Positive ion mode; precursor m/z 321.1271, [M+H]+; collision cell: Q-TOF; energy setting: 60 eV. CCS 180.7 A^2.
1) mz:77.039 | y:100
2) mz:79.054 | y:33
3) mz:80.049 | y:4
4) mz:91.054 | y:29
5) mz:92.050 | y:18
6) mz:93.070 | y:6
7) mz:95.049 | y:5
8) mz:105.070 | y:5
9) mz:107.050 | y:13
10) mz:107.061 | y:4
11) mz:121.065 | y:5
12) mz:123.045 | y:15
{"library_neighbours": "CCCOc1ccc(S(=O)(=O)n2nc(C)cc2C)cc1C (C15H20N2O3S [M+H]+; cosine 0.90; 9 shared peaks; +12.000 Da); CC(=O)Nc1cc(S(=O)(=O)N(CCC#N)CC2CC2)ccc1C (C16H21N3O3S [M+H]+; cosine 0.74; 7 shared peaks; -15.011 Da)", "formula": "C16H20N2O3S", "fragments": "121.065 C8H9O+, 107.050 C7H7O+, 105.070 C8H9+, 93.070 C7H9+, 92.050 C6H6N+, 91.054 C7H7+, 79.054 C6H7+, 77.039 C6H5+", "diagnostic_ions": "77.039 = phenyl", "smiles": "CCCOc1ccc(S(=O)(=O)NCc2ccccn2)cc1C"}
